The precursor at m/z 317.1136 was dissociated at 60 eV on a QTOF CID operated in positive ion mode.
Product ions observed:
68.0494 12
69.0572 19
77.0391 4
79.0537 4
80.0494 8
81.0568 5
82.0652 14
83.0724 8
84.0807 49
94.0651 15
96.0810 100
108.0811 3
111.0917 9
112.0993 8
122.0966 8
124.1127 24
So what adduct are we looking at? [M+H]+. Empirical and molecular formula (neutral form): C14H18F2N2O2S. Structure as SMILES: O=S(=O)(NC1CCN2CCCCC12)c1cc(F)cc(F)c1. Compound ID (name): 3,5-difluoro-N-(octahydroindolizin-1-yl)benzene-1-sulfonamide.
